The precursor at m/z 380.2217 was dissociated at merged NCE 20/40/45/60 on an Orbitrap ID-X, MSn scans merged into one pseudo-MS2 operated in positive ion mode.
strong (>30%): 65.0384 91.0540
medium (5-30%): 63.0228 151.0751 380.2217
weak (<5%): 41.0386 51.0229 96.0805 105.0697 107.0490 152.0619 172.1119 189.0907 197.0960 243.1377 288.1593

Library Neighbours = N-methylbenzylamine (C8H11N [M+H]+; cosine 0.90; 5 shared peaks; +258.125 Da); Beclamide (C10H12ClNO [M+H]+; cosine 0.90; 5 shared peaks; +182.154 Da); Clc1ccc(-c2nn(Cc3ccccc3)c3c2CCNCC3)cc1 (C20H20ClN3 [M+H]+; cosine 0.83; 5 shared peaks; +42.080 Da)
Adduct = [M+H]+
Formula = C24H29NO3
Precursor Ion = C24H30NO3+
Groups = ketone; methoxy; tertiary amine; benzene ring; piperidine
Smiles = COc1cc2c(cc1OC)C(=O)C(CC1CCN(Cc3ccccc3)CC1)C2
Name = donepezil
